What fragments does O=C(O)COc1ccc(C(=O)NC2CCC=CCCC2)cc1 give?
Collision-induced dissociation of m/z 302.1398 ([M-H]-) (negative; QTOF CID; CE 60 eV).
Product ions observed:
MZ	INTENSITY
92.0263	10
93.0341	100
118.0305	8
120.0221	3
136.0402	3
244.1331	2
